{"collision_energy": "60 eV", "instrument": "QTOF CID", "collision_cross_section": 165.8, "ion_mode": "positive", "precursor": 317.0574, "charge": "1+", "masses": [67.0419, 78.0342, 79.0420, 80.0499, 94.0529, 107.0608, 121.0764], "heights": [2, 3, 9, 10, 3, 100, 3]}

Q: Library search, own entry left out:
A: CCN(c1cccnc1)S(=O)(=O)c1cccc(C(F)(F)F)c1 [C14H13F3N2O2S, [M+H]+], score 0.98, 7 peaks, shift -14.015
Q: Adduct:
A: [M+H]+
Q: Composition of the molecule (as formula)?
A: C13H11F3N2O2S
Q: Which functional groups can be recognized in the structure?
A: sulfonamide, benzene ring, pyridine, aryl fluoride
Q: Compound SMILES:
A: CCN(c1ccncc1)S(=O)(=O)c1cc(F)c(F)c(F)c1
